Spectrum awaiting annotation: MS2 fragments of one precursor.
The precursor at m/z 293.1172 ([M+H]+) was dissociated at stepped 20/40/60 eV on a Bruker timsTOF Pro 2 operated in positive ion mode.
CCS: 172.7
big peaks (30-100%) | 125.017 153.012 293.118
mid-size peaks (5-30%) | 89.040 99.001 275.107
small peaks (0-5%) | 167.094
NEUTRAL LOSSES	H2O (water) to 275.107
FORMULA	C14H17ClN4O
RDBE	8
GROUPS	amide, benzene ring, aryl chloride
SMILES	Cc1c(Cl)cccc1C(=O)Nc1nc(C(C)C)nn1C
